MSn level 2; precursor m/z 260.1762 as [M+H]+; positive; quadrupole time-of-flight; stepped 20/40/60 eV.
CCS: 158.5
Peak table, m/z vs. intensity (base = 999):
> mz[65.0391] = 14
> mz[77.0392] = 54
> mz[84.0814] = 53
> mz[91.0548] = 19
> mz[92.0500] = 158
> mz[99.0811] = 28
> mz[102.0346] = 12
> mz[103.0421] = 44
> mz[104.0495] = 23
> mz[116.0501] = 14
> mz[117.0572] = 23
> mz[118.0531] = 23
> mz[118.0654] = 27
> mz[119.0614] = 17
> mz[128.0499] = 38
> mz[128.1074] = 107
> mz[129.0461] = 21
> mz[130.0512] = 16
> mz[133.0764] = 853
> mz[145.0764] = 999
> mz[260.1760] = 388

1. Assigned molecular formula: C15H21N3O
2. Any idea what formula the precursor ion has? C15H22N3O+
3. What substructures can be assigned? secondary amine; benzene ring; imidazole
4. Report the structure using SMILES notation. c1cccc2nc(CNC(C)C3CCCO3)n(C)c12
